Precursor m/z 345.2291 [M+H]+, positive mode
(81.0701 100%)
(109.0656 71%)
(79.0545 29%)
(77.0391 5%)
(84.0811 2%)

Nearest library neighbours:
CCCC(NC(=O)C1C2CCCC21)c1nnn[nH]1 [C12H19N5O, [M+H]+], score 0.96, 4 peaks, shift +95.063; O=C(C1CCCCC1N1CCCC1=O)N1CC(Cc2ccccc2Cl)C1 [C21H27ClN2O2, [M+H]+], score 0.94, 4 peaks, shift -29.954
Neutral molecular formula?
C19H28N4O2
Enter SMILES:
CCn1cc(CC(=O)NC2CCN(C(=O)C34CCCC3C4)CC2)cn1
Instrument:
Bruker timsTOF Pro 2
Energy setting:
40 eV
CCS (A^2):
189.2
